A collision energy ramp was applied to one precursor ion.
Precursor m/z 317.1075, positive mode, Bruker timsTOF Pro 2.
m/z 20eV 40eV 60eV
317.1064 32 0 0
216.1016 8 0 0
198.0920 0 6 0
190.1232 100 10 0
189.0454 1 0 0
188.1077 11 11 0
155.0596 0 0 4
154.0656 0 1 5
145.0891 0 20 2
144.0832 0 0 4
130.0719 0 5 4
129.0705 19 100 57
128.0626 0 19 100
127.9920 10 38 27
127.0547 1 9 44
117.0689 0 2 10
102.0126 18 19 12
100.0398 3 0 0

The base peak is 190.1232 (C12H16NO+) when the collision energy is low and 128.0626 (C10H8+) when it is high.
Adduct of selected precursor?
[M+H]+
Peak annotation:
190.1232 C12H16NO+; 188.1077 C12H14NO+; 145.0891 C10H11N+; 129.0705 C10H9+; 128.0626 C10H8+; 127.9920 C3H2N3OS+; 127.0547 C10H7+; 102.0126 C2H4N3S+
What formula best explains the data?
C15H16N4O2S
What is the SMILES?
C1COC2(CCc3ccccc32)CN1C(=O)Nc1nncs1
